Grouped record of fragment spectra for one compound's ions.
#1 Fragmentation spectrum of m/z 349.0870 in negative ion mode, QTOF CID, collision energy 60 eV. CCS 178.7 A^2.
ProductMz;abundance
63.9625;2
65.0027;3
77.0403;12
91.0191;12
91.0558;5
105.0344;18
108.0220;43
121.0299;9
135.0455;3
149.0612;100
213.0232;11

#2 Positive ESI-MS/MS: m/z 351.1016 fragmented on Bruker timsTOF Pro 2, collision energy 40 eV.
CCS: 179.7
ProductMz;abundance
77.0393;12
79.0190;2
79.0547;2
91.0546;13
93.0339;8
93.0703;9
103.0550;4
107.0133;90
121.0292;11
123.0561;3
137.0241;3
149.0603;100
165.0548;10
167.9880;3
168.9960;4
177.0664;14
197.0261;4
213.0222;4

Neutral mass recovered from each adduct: 350.0943 from 349.0870 as [M-H]-, 350.0943 from 351.1016 as [M+H]+.
1. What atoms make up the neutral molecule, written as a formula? C16H18N2O5S
2. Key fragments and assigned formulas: from the [M-H]- precursor, 149.0612 C9H9O2-; 108.0220 C6H4O2-; 105.0344 C7H5O-; 91.0191 C6H3O-; 77.0403 C6H5-
3. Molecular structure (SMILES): Cc1noc(C2CC2)c1NS(=O)(=O)c1ccc2c(c1)OCCCO2
